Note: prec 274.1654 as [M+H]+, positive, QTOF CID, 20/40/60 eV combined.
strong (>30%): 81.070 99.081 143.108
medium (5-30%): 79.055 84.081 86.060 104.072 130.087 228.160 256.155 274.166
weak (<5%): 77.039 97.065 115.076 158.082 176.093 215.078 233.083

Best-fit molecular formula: C13H23NO5
Report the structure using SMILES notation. CC(OCC1CCCCO1)C(=O)NC(C)(C)C(=O)O
